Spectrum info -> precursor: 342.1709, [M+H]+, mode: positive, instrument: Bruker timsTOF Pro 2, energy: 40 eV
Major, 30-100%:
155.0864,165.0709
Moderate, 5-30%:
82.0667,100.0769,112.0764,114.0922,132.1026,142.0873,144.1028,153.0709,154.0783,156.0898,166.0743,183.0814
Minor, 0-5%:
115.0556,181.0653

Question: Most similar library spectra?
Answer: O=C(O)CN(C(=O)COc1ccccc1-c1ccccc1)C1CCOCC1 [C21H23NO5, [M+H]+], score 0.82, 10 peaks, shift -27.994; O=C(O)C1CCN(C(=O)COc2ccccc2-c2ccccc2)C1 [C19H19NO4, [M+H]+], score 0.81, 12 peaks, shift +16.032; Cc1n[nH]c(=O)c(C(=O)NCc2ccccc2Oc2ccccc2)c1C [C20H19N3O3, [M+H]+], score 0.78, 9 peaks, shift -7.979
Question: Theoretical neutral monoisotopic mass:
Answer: 341.1627
Question: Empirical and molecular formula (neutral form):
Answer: C20H23NO4
Question: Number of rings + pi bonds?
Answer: 10
Question: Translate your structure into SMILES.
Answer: COC1CC(CO)N(C(=O)COc2ccccc2-c2ccccc2)C1
